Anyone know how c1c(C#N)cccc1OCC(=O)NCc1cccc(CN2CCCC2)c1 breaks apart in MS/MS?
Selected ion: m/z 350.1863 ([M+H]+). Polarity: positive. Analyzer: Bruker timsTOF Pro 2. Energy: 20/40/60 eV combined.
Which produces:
up to 5% at m/z 91.0545 [C7H7+] / 105.0698 [C8H9+] / 133.0885 [C9H11N+] / 117.0639 / 204.0813 [C15H10N+] / 220.0762 [C15H10NO+] / 118.0660 [C8H8N+] / 104.0496 [C7H6N+].
5 to 30% at m/z 279.1137 [C17H15N2O2+] / 222.0920 [C15H12NO+] / 132.0455 [C8H6NO+] / 102.0339 [C7H4N+] / 132.0811 [C9H10N+] / 120.0811 [C8H10N+] / 234.0926 [C16H12NO+].
over 30% at m/z 350.1880 [C21H24N3O2+].
CCS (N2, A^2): 172.9
